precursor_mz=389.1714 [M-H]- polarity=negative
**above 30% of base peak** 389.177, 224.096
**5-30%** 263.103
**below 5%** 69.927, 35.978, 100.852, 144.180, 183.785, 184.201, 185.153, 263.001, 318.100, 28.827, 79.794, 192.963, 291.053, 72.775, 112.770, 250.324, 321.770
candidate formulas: C20H26N2O6 (-1.1 ppm), C22H28FO3P (+6.8 ppm), C11H31N6O5PS (-7.0 ppm), C13H28F2N4O5S (+9.8 ppm); 108 CHNOPSFCl formulas within 10 ppm
formula: C20H26N2O6
fragments: 224.096 C11H14NO4-
smiles: O=C(NC1CCC(C(=O)O)CC1)C1CC(=O)N(c2ccc(OC)c(OC)c2)C1
instrument: Bruker timsTOF Pro 2
collision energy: stepped 20/40/60 eV
ccs: 204.3
